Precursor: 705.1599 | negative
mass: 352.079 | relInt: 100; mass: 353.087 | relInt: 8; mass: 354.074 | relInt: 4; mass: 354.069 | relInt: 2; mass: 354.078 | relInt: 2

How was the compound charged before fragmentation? [2M-H]-. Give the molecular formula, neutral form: C15H16FN3O4S. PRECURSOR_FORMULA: C30H31F2N6O8S2-. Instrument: Bruker timsTOF Pro 2. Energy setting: 20 eV. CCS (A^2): 238.4.
